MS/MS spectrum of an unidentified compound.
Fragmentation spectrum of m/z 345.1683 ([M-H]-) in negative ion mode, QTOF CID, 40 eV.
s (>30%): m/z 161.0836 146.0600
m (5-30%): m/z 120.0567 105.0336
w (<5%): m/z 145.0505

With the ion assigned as [M-H]-, the free molecule has mass 345.1683 + 1.0073 = 346.1756.
Elemental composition C16H22N6O3 (+0.7 ppm, RDBE 9), picked from 50 formulas within 10 ppm.
The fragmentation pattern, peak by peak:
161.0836 C8H9N4-, loss of C8H12N2O3
120.0567 C6H6N3-, loss of C10H15N3O3
It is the C16H22N6O3 compound drawn as COC(=O)N1CCCC(NC(=O)Nc2cnc3c(c2)c(C)nn3C)C1.
